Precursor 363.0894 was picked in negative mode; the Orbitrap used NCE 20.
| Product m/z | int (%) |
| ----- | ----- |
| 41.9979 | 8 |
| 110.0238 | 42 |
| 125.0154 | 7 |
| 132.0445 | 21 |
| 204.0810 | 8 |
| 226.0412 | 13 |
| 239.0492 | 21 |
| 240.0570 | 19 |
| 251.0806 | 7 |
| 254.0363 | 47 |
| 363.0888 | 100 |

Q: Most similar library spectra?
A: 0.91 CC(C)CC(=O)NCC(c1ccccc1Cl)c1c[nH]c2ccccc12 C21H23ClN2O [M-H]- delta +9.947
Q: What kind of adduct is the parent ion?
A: [M-H]-
Q: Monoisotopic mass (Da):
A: 364.0979
Q: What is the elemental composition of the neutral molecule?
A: C21H17ClN2O2
Q: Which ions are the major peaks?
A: 251.0806 C15H11N2O2-; 240.0570 C15H11ClN-; 204.0810 C15H10N-; 110.0238 C5H4NO2-; 41.9979 CNO-
Q: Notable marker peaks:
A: 41.9979 = cyanate
Q: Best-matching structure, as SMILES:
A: O=C(NCC(c1ccccc1Cl)c1c[nH]c2ccccc12)c1ccco1
